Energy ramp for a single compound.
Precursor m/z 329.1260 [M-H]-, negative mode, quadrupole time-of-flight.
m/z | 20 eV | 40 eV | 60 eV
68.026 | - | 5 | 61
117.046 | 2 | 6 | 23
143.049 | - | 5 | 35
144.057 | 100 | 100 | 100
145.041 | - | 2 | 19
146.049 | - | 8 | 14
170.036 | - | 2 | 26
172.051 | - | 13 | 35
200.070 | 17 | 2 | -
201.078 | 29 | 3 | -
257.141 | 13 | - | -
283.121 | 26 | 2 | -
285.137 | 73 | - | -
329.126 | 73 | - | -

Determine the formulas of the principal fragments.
285.137 C15H17N4O2-; 283.121 C15H15N4O2-; 257.141 C14H17N4O-; 201.078 C10H9N4O-; 172.051 C9H6N3O-; 170.036 C9H4N3O-; 144.057 C8H6N3-; 68.026 C2H2N3-
Which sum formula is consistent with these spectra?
C16H18N4O4
Compound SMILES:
O=C(O)CN(C(=O)c1ccc(-n2cncn2)cc1)C1CCOCC1
Compound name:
2-[N-(oxan-4-yl)-1-[4-(1H-1,2,4-triazol-1-yl)phenyl]formamido]acetic acid
